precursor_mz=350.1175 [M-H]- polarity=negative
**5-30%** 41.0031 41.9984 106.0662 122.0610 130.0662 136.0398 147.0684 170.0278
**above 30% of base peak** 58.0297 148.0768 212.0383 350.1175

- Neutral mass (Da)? 351.1253
- Determine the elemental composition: C16H21N3O4S
- Which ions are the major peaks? 212.0383 C9H10NO3S-, 148.0768 C9H10NO-, 147.0684 C9H9NO-, 106.0662 C7H8N-, 58.0297 C2H4NO-
- Identify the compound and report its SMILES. CC(=O)Nc1cc(S(=O)(=O)N2CCN(C3CC3)C(=O)C2)ccc1C
- Which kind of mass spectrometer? Orbitrap ID-X, MSn scans merged into one pseudo-MS2
- CE: stepped or merged NCE 20/30/40/60
